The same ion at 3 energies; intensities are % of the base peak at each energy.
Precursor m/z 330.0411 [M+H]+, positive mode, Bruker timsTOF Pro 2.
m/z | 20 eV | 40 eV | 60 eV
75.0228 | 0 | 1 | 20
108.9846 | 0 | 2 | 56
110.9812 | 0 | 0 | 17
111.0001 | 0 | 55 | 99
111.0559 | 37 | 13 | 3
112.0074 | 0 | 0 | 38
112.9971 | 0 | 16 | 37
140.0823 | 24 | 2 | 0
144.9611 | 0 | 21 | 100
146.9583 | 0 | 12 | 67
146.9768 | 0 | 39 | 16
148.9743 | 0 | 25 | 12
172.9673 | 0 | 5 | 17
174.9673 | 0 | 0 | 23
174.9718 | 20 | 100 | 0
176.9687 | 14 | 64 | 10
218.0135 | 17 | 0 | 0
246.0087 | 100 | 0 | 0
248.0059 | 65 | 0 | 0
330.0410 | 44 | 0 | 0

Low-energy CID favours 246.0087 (C10H10Cl2NO2+), whereas high-energy CID favours 144.9611 (C6H3Cl2+).
Q: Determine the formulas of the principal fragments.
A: 246.0087 C10H10Cl2NO2+; 218.0135 C9H10Cl2NO+; 174.9718 C7H5Cl2O+; 146.9768 C6H5Cl2+; 144.9611 C6H3Cl2+; 140.0823 C6H10N3O+; 112.0074 C6H5Cl+; 111.0559 C5H7N2O+
Q: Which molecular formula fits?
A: C13H13Cl2N3O3
Q: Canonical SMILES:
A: Cc1noc(C(C)NC(=O)COc2cc(Cl)ccc2Cl)n1
